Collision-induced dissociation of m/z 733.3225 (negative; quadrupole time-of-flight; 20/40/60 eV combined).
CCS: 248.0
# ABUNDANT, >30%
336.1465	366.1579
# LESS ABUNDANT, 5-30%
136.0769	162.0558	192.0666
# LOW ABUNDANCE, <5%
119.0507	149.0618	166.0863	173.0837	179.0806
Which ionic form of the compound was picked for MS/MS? [2M-H]-. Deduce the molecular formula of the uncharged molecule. C19H21N5O3. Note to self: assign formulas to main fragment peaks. 366.1579 C19H20N5O3-, 336.1465 C18H18N5O2-, 192.0666 C10H10NO3-, 173.0837 C9H9N4-, 162.0558 C9H8NO2-, 136.0769 C8H10NO-, 119.0507 C8H7O-. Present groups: phenol; alcohol; urea; benzene ring; pyridine; pyrazole. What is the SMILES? CC(CO)(NC(=O)Nc1ccn(Cc2ccccn2)n1)c1cccc(O)c1.
